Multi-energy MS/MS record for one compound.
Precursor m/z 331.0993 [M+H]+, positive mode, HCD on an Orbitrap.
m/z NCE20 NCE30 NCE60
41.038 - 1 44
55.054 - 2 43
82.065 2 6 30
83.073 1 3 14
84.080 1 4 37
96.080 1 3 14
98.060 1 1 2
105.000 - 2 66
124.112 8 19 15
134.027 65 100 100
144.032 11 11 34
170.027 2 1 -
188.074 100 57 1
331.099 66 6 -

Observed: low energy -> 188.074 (C8H14NO2S+) base peak; high energy -> 134.027 (C4H8NO2S+) base peak.
Question: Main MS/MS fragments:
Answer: 188.074 C8H14NO2S+; 144.032 C5H7ClN3+; 134.027 C4H8NO2S+; 105.000 C3H5O2S+; 96.080 C6H10N+; 84.080 C5H10N+; 83.073 C5H9N+; 82.065 C5H8N+
Question: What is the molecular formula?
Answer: C13H19ClN4O2S
Question: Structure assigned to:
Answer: 5-chloro-N-[1-(cyclopropanesulfonyl)piperidin-4-yl]-N-methylpyrimidin-2-amine
Question: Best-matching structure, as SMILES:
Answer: CN(c1ncc(Cl)cn1)C1CCN(S(=O)(=O)C2CC2)CC1
